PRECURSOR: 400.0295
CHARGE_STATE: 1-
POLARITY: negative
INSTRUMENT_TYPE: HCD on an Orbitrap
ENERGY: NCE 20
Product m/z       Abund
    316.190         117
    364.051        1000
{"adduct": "[M+Cl]-", "candidate_formulas": "C16H16ClN3O3S (0.0 ppm), C12H20ClF3NO2PS (+2.2 ppm), C10H12FN5O9 (-4.9 ppm); 69 CHNOPSFCl formulas within 5 ppm", "formula": "C16H16ClN3O3S", "rdbe": "10", "class": "Diazanaphthalenes / Benzodiazines", "groups": "lactam; aniline nitrogen; sulfonamide; benzene ring; aryl chloride", "smiles": "Cc1ccccc1N1C(=O)c2cc(S(N)(=O)=O)c(Cl)cc2NC1C", "name": "BIDD:GT0410"}
